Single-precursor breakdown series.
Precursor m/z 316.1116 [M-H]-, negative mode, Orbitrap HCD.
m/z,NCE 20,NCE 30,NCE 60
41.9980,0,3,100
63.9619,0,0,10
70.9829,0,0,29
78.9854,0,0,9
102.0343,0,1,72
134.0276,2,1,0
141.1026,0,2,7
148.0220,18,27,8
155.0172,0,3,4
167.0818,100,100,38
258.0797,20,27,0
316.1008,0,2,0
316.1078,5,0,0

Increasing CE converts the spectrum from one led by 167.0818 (C8H11N2O2-) to one led by 41.9980 (CNO-).
Which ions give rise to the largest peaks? 167.0818 C8H11N2O2-; 148.0220 C8H6NS-; 41.9980 CNO-
Best-fit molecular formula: C16H19N3O2S
Report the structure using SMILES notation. NC(=O)C1CCCCC1NC(=O)Cc1nsc2ccccc12
